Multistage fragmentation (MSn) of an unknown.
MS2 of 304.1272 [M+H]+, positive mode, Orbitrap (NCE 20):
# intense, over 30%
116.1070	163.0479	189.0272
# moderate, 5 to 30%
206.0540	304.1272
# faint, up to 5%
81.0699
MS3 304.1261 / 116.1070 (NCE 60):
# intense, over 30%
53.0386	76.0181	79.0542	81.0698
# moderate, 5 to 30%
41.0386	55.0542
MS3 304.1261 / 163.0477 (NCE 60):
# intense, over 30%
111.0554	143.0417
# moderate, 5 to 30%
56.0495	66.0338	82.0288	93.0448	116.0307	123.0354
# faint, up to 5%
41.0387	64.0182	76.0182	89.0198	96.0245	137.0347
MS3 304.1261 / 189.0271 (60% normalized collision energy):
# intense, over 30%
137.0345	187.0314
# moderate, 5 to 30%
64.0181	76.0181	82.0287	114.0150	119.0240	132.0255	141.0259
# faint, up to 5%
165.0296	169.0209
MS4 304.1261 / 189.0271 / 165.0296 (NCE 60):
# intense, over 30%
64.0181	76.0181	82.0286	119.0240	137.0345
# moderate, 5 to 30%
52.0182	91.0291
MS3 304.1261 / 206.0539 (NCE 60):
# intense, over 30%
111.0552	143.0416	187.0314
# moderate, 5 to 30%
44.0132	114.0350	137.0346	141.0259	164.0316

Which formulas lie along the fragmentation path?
C13H17F3N3O2+, minus C7H3F3N2O gives C6H14NO+
C13H17F3N3O2+, minus C7H11NO2 gives C6H6F3N2+
C13H17F3N3O2+, minus C6H13NO gives C7H4F3N2O+
C13H17F3N3O2+, minus C6H10O gives C7H7F3N3O+
FORMULA	C13H16F3N3O2
SMILES	C1CCC(CO)(NC(=O)Nc2ccc(C(F)(F)F)nc2)C1
